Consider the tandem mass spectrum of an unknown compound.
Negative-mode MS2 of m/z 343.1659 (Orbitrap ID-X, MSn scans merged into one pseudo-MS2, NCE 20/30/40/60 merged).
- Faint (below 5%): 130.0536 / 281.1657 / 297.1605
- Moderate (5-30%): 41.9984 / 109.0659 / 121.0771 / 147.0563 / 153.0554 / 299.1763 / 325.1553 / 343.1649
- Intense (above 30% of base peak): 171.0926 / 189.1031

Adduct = [M-H]-
Formula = C19H24N2O4
Groups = carboxylic acid; amide; benzene ring
Smiles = c1ccc(NC(=O)C2CC2)c(C)c1NC(=O)C1CCCCC1C(=O)O
